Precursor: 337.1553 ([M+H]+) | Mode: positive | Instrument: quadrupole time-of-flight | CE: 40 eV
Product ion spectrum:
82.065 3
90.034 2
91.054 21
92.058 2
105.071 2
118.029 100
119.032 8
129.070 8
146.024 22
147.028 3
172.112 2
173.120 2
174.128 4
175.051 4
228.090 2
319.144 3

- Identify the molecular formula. C20H20N2O3
- Please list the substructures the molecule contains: amide; alcohol; benzene ring; pyridine; piperidine; furan
- What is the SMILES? O=C(c1nccc2occc12)N1CCCC(CO)(c2ccccc2)C1
